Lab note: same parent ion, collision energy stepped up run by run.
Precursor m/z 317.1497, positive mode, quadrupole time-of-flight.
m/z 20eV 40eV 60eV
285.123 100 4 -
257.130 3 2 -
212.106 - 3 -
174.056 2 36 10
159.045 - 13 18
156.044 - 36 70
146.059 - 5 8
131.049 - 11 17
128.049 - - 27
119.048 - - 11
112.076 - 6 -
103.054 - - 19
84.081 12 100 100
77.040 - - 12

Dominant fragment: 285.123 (C16H17N2O3+) at low energy, 84.081 (C5H10N+) at high energy.
What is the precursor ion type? [M+H]+. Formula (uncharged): C17H20N2O4. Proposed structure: COCc1c(C(=O)NC2CCCCNC2=O)oc2ccccc12.
